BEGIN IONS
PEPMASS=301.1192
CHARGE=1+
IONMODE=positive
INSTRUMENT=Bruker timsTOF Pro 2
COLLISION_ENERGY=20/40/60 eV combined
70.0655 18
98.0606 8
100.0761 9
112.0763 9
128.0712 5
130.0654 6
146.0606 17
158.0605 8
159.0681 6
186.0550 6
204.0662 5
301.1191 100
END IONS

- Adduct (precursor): [M+H]+
- How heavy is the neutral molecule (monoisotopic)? 300.1110
- Exercise: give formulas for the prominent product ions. 159.0681 C10H9NO+, 158.0605 C10H8NO+, 146.0606 C9H8NO+, 130.0654 C9H8N+, 112.0763 C6H10NO+, 100.0761 C5H10NO+, 98.0606 C5H8NO+, 70.0655 C4H8N+
- What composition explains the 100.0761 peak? C5H10NO+
- Product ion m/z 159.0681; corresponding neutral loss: C6H8NO3
- Best-fit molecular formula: C16H16N2O4
- Which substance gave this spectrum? 1-[2-(4-oxo-1,4-dihydroquinolin-1-yl)acetyl]pyrrolidine-2-carboxylic acid
- Canonical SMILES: O=C(O)C1CCCN1C(=O)Cn1ccc(=O)c2ccccc21
